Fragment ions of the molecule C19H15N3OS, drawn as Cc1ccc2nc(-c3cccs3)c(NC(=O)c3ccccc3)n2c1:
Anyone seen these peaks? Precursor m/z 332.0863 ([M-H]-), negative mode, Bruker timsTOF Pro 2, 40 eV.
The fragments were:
Product m/z	INTENSITY (%)	annotation
332.0874	100	C19H14N3OS-
254.0396	100	C13H8N3OS-
227.0520	80
314.0766	51	C19H12N3S-
226.0448	20	C12H8N3S-
117.0458	8
211.0209	5
77.0405	3	C6H5-
172.0496	3	C9H6N3O-
82.9963	2	C4H3S-
213.0489	2	C12H9N2S-
105.0454	2
Ion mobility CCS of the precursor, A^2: 183.1
